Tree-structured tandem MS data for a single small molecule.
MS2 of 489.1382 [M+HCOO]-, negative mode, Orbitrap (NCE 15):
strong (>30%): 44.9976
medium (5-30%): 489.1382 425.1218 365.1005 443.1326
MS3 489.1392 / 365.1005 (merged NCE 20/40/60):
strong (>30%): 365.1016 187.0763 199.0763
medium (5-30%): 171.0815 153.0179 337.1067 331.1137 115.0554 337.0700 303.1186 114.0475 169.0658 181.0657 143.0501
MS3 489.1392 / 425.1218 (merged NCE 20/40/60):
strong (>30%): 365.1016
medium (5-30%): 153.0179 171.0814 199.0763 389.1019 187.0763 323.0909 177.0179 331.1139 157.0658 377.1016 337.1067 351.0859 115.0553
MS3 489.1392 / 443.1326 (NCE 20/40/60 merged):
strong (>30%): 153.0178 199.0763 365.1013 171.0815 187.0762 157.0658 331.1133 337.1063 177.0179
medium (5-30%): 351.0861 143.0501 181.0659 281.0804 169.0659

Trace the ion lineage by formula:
C25H26FO7S-, minus CH4O3 gives C24H22FO4S-
C25H26FO7S-, minus CH2O2 gives C24H24FO5S-
Q: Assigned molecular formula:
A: C24H25FO5S
Q: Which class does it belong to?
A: Organic oxygen compounds > Organooxygen compounds > Carbohydrates and carbohydrate conjugates
Q: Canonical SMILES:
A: OC1C(CO)OC(c2ccc(C)c(Cc3ccc(-c4ccc(F)cc4)s3)c2)C(O)C1O
Q: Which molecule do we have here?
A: Canagliflozin
